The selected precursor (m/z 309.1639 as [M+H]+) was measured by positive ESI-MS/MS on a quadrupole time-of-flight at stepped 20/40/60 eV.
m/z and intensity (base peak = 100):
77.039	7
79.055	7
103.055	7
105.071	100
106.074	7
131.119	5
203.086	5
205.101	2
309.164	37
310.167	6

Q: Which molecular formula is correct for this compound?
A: C16H24N2O2S
Q: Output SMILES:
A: Cc1ccc(CSCC(=O)N2CCN(CCO)CC2)cc1
Q: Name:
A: 1-[4-(2-hydroxyethyl)piperazin-1-yl]-2-{[(4-methylphenyl)methyl]sulfanyl}ethan-1-one
